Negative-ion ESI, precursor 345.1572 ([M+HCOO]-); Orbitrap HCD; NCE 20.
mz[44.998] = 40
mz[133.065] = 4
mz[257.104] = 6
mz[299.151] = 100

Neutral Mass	300.1586
Candidate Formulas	C16H20N4O2 (+1.2 ppm), C11H21ClN8 (+4.1 ppm), C14H25N2O3P (-4.3 ppm); 13 CHNOPSFCl formulas within 5 ppm
Formula	C16H20N4O2
Precursor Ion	C17H21N4O4-
Fragments	299.151 C16H19N4O2-; 257.104 C13H13N4O2-; 133.065 C9H9O-
Neutral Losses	CH2O2 (formic acid from the adduct) to 299.151
Rdbe	9
Groups	amide; benzene ring
Smiles	CC(C)n1cnnc1CNC(=O)C1CCOc2ccccc21
